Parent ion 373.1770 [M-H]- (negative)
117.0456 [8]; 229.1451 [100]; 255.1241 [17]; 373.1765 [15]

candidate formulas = C18H28F2N2O2S (+0.9 ppm), C21H22N6O (-3.3 ppm), C21H27FN2OS (+3.9 ppm), C23H25F3O (-3.9 ppm), C18H31O6P (-4.1 ppm); 39 CHNOPSFCl formulas within 5 ppm
formula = C21H22N6O
fragments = 255.1241 C14H15N4O-; 229.1451 C13H17N4-; 117.0456 C7H5N2-
class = Benzenoids > Benzene and substituted derivatives > N-phenylureas
name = Glasdegib
smiles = CN1CCC(NC(=O)Nc2ccc(C#N)cc2)CC1c1nc2ccccc2[nH]1
instrument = Orbitrap ID-X
collision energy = 20% (normalized)
